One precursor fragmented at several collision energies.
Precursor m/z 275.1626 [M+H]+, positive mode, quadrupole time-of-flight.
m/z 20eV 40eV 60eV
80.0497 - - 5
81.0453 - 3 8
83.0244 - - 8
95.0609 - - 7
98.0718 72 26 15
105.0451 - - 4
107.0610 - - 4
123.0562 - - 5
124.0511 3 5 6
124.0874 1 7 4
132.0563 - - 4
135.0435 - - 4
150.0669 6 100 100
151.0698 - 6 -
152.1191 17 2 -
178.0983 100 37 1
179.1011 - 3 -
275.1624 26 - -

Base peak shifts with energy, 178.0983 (C9H12N3O+) first, then 150.0669 (C7H8N3O+) at the top of the ramp.
What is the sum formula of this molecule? C13H18N6O
Name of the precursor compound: 1-(3-cyclobutyl-1-methyl-1H-pyrazol-5-yl)-3-(1-methyl-1H-pyrazol-3-yl)urea
Proposed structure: C(=O)(Nc1ccn(C)n1)Nc1cc(C2CCC2)nn1C
